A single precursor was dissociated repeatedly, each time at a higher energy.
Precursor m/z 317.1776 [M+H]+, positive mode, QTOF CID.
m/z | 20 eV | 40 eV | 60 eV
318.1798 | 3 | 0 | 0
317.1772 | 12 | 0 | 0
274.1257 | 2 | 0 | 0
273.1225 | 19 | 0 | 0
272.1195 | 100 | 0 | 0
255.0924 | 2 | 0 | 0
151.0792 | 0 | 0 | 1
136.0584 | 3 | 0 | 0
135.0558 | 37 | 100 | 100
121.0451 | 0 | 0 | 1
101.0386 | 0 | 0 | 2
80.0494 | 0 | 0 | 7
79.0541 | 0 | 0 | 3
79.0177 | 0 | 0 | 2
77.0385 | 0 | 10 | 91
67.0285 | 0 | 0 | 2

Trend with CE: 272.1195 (C15H15FN3O+) dominant early, 135.0558 (C7H7N2O+) dominant late.
Fragments: 272.1195 C15H15FN3O+; 135.0558 C7H7N2O+; 77.0385 C6H5+
Formula: C17H21FN4O
Smiles: CN(C)C(CNC(=O)c1cc(C2CC2)[nH]n1)c1cccc(F)c1
